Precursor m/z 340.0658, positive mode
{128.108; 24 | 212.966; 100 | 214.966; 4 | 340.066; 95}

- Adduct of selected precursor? [M+H]+
- What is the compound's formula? C14H18BrN3O2
- Fragment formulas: 212.966 C7H6BrN2O+, 128.108 C7H14NO+
- Which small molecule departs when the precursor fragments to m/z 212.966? C7H13NO
- rdbe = 7
- SMILES: Cc1ncc(Br)cc1NC(=O)N1CCOCC2(CC2)C1
- So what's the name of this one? N-(5-bromo-2-methylpyridin-3-yl)-5-oxa-8-azaspiro[2.6]nonane-8-carboxamide
- MS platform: Bruker timsTOF Pro 2
- Energy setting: 20 eV
- Collision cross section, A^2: 173.3
